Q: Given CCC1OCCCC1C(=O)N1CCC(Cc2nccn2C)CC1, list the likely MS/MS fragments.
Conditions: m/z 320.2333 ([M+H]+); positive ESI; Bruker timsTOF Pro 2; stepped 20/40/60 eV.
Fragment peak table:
71.050,3 C4H7O+
95.061,5 C5H7N2+
95.086,3 C7H11+
96.069,10 C5H8N2+
109.076,2 C6H9N2+
113.097,4 C7H13O+
135.092,2 C8H11N2+
163.123,33 C10H15N2+
180.150,40 C10H18N3+
206.129,15 C11H16N3O+
262.192,5 C15H24N3O+
302.223,2 C18H28N3O+
320.234,100 C18H30N3O2+
